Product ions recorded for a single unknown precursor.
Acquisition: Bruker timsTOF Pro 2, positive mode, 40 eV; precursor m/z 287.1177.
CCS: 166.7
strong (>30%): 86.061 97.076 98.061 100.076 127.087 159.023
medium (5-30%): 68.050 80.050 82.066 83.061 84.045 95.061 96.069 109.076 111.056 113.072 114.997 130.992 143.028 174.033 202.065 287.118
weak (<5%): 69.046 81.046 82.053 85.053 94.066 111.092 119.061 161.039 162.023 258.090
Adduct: [M+H]+
Formula: C11H18N4O3S
Smiles: CCn1nccc1S(=O)(=O)N1CCOC2CNCC21
